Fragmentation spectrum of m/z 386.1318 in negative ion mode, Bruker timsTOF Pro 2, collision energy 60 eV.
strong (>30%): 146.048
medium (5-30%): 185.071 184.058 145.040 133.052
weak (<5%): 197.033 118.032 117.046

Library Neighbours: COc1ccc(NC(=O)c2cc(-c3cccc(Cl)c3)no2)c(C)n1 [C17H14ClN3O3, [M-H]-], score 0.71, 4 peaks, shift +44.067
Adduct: [M-H]-
Formula: C20H19F2N3O3
Smiles: O=C1Cc2cc(NC3CCCN(c4ccc(OC(F)F)cc4)C3=O)ccc2N1
